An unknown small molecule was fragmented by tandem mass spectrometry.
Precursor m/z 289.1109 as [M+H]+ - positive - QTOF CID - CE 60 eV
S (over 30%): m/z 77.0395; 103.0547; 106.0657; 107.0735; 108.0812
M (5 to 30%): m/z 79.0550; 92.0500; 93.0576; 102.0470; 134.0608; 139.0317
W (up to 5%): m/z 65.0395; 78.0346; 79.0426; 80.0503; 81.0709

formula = C16H17ClN2O
smiles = Cc1cnccc1CC(=O)NC(C)c1ccccc1Cl
